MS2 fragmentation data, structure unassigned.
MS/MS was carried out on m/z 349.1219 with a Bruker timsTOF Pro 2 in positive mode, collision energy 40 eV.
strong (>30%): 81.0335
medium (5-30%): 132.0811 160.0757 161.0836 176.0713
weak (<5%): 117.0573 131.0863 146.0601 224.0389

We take [M+H]+, so the intact neutral weighs 349.1219 - 1.0073 = 348.1146 Da.
Of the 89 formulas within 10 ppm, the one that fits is C17H20N2O4S (+0.7 ppm, RDBE 9).
Fragment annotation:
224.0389 C10H10NO3S+, loss of C7H11NO
161.0836 C10H11NO+, loss of C7H10NO3S
160.0757 C10H10NO+, loss of C7H11NO3S
132.0811 C9H10N+, loss of C8H11NO4S
117.0573 C8H7N+, loss of C9H14NO4S
81.0335 C5H5O+, loss of C12H16N2O3S
The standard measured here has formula C17H20N2O4S and structure O=C1Nc2ccc(S(=O)(=O)N(CC)Cc3ccoc3)cc2C1(C)C.
